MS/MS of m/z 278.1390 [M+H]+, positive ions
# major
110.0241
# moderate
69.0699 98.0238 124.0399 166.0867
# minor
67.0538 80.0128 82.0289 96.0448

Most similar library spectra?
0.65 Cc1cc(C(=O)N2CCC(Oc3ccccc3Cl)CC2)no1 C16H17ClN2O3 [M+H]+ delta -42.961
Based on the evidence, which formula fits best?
C15H19NO4
Formula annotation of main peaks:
166.0867 C9H12NO2+; 124.0399 C6H6NO2+; 110.0241 C5H4NO2+; 98.0238 C4H4NO2+; 69.0699 C5H9+
Does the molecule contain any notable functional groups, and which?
carboxylic acid; imide
Assigned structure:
CC(C)CC(C(=O)O)N1C(=O)C2C3C=CC(C3)C2C1=O
Instrument:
Bruker timsTOF Pro 2
CE:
40 eV
Collision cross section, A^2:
158.7
